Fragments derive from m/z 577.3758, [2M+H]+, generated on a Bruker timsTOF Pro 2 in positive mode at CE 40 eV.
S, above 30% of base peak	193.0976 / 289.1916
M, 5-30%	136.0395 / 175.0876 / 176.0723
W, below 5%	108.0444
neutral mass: 288.1838
formula: C17H24N2O2
groups: amide; pyridine
smiles: c1(O)cc(C)cc(C(=O)N(C2CCC(C)CC2)C2CC2)n1
